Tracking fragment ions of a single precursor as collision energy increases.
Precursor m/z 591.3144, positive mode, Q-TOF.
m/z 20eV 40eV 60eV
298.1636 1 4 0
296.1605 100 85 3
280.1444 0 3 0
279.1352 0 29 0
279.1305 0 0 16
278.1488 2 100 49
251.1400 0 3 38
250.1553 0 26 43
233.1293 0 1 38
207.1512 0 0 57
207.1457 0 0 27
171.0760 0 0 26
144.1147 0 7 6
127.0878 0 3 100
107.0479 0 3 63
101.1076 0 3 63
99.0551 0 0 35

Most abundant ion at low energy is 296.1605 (C14H22N3O4+); at high energy it is 127.0878 (C6H11N2O+).
{"adduct": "[2M+H]+", "formula": "C14H21N3O4", "smiles": "NC(=O)N1CCCN(C(=O)C2(C(=O)O)CC=CCC2)CC1"}
